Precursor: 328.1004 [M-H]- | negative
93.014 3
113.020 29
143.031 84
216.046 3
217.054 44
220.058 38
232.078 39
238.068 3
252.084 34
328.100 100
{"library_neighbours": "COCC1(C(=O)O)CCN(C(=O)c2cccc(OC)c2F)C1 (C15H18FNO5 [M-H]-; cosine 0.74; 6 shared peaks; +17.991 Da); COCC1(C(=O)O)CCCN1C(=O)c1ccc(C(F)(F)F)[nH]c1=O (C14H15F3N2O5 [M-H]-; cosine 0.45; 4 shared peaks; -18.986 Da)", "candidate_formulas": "C15H17F2NO5 (+0.6 ppm), C9H21FN5O3PS (-3.0 ppm), C10H20FN3O6S (+6.1 ppm); 57 CHNOPSFCl formulas within 10 ppm", "formula": "C15H17F2NO5", "precursor_ion": "C15H16F2NO5-", "smiles": "C1CN(C(=O)c2c(F)ccc(F)c2OC)CC1(COC)C(=O)O", "instrument": "Bruker timsTOF Pro 2", "collision_energy": "20 eV", "ccs": "182.9"}
